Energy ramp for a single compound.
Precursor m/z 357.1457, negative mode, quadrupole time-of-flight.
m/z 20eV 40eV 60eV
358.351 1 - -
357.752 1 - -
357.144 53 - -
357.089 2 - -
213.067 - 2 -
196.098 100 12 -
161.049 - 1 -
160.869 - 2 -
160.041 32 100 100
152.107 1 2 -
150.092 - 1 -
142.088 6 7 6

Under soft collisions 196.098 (C10H14NO3-) leads; under hard collisions 160.041 (C9H6NO2-) leads.
1. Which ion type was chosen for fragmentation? [M-H]-
2. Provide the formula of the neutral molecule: C19H22N2O5
3. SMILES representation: Cc1ccc2c(c1)C(=O)N(CCC(=O)NC1(C(=O)O)CCCCC1)C2=O
